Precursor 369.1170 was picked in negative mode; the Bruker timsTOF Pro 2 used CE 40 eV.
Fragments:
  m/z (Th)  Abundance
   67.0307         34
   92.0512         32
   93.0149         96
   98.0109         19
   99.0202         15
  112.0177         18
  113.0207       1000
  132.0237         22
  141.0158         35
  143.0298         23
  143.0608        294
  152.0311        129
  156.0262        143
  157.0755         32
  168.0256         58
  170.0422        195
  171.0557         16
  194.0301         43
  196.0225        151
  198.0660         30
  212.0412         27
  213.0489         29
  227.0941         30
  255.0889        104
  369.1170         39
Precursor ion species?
[M-H]-
So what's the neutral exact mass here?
370.1241
Fragment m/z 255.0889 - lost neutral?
C6H4F2
Determine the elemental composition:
C19H16F2N4O2
Top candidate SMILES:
C(NC(=O)CNC(=O)c1ccc(F)c(F)c1)c1ccccc1-n1ccnc1
